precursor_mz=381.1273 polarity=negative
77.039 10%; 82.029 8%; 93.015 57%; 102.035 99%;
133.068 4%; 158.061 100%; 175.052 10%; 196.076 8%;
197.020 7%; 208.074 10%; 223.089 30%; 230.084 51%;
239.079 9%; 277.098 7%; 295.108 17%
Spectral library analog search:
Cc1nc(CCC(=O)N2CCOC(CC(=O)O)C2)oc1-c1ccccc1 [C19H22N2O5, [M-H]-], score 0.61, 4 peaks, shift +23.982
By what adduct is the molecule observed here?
[M+HCOO]-
Write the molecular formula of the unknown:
C17H18F2N2O3
Annotated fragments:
295.108 C17H15N2O3-, 223.089 C11H12FN2O2-, 158.061 C10H8NO-, 93.015 C3H3F2O-, 77.039 C6H5-
Can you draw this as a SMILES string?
Cc1nc(CCC(=O)N2CC(O)(C(F)F)C2)oc1-c1ccccc1
Proper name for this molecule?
1-[3-(difluoromethyl)-3-hydroxyazetidin-1-yl]-3-(4-methyl-5-phenyl-1,3-oxazol-2-yl)propan-1-one
Which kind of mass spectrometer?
Bruker timsTOF Pro 2
CE:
40 eV
Collision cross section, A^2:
188.3
